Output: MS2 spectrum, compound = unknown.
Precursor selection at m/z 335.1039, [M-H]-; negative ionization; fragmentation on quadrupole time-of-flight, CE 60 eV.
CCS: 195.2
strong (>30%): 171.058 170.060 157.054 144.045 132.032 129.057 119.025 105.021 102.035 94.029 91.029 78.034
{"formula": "C19H16N2O4", "name": "6-{benzyl[(furan-2-yl)methyl]carbamoyl}pyridine-2-carboxylic acid", "smiles": "O=C(O)c1cccc(C(=O)N(Cc2ccccc2)Cc2ccco2)n1"}
